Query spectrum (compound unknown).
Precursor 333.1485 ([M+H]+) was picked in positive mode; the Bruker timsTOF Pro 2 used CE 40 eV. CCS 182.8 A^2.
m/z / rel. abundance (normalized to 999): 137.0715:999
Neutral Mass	332.1404
Fragments	137.0715 C7H9N2O+
Formula	C17H21ClN4O
Smiles	Cc1nn(C)c(C)c1C(=O)NC1CCN(c2ccc(Cl)cc2)C1
